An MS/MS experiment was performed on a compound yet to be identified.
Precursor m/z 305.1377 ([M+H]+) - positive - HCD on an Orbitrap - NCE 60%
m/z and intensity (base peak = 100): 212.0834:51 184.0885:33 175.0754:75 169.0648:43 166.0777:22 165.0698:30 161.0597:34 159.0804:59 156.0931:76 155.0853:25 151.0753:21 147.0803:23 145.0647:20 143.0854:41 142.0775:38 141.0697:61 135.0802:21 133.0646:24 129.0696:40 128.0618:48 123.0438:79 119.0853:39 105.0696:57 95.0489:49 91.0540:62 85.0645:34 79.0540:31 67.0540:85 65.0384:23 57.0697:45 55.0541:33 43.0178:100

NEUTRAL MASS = 304.1311
PRECURSOR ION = C17H21O5+
FRAGMENTS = 212.0834 C14H12O2+, 175.0754 C11H11O2+, 159.0804 C11H11O+, 123.0438 C7H7O2+, 105.0696 C8H9+, 91.0540 C7H7+, 67.0540 C5H7+, 43.0178 C2H3O+
DIAGNOSTIC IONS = 57.0697 = butyl cation
FORMULA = C17H20O5
RDBE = 8
CLASS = Naphthofurans
NP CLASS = Terpenoids / Sesquiterpenoids / Eremophilane sesquiterpenoids
GROUPS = ester, ketone, furan, epoxide
SMILES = CC(=O)OC1c2c(C)coc2C(=O)C23OC2CCC(C)C13C
NAME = 1,10-Epoxydecompositin
MAIN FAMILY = Asteraceae
